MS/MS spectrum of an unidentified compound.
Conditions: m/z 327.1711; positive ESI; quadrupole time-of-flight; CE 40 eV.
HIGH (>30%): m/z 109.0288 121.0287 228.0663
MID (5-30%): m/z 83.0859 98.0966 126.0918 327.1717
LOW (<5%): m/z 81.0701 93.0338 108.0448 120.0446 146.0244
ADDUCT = [M+H]+
FORMULA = C19H22N2O3
SMILES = C(=O)(Nc1ccc(C(=O)N2CCCCCC2)cc1)c1occc1C
